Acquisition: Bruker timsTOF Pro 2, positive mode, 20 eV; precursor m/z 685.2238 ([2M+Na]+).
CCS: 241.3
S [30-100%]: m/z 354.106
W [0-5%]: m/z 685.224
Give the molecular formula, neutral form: C16H17N3O5
Major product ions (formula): 354.106 C16H17N3NaO5+
